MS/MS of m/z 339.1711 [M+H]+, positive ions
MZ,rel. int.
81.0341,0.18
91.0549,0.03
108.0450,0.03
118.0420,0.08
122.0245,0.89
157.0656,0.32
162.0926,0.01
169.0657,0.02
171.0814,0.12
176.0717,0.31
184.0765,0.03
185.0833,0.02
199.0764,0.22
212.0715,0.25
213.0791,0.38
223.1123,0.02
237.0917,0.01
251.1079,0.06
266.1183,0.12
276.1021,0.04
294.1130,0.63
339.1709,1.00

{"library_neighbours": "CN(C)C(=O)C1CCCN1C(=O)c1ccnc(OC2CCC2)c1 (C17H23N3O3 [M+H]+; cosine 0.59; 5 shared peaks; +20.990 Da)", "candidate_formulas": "C20H22N2O3 (+2.3 ppm), C17H29ClF2S (-2.5 ppm), C10H23FN8O2S (-3.1 ppm), C15H23ClN6O (+4.8 ppm); 45 CHNOPSFCl formulas within 10 ppm", "formula": "C20H22N2O3", "rdbe": "11", "name": "4-[(dimethylamino)methyl]-N,N-bis[(furan-2-yl)methyl]benzamide", "smiles": "CN(C)Cc1ccc(C(=O)N(Cc2ccco2)Cc2ccco2)cc1", "instrument": "Bruker timsTOF Pro 2", "collision_energy": "20 eV", "ccs": "192.5"}
